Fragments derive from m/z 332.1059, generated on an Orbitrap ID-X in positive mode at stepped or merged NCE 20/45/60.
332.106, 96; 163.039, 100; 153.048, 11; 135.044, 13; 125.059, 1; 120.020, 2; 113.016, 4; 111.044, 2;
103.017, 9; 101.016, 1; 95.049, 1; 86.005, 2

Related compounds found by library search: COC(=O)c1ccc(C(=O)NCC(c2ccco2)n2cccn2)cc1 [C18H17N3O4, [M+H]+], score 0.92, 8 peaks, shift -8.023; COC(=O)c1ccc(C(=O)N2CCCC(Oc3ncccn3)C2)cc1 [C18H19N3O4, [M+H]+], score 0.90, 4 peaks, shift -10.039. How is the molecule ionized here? [M+H]+. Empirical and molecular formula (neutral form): C16H17N3O3S. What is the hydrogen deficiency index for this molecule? 10. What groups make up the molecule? ester; amide; methoxy; benzene ring; pyrrolidine; thiazole. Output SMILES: COC(=O)c1ccc(C(=O)NC2CCN(c3nccs3)C2)cc1.
